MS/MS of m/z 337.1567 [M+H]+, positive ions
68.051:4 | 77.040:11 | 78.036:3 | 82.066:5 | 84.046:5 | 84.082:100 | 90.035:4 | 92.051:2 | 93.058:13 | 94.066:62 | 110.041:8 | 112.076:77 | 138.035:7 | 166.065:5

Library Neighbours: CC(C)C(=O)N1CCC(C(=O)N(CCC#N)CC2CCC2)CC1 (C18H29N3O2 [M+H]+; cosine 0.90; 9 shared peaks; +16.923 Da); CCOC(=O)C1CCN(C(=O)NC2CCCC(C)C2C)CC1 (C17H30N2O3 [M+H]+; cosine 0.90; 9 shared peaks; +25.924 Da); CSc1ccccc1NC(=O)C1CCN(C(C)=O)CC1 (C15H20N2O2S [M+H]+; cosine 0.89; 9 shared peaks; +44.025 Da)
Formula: C17H21FN2O4
Rdbe: 8
Smiles: N1(C(=O)C(C)C)CCC(C(=O)Nc2ccc(C(=O)O)cc2F)CC1
Instrument: Bruker timsTOF Pro 2
Collision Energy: 60 eV
Ccs: 184.9
